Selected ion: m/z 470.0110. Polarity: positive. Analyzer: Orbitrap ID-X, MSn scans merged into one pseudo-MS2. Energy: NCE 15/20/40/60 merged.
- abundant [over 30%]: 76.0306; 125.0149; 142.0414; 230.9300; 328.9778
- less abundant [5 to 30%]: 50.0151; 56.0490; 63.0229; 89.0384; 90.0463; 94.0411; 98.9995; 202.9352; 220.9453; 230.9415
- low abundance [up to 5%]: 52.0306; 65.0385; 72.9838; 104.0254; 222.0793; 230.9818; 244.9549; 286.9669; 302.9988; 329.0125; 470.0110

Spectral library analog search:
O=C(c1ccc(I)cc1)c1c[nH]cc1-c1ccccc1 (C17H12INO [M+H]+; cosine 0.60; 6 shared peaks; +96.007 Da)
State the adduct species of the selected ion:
[M+H]+
What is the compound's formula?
C18H17ClIN3O2
Interpreted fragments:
328.9778 C11H10IN2O2+; 230.9300 C7H4IO+; 202.9352 C6H4I+; 142.0414 C7H9ClN+; 125.0149 C7H6Cl+; 90.0463 C7H6+; 89.0384 C7H5+; 76.0306 C6H4+
Notable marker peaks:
125.0149 = chlorobenzyl
What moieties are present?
amide, benzene ring, aryl chloride
Top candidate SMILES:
CC(CC(=O)NCc1ccc(Cl)cc1)=NNC(=O)c1cccc(I)c1
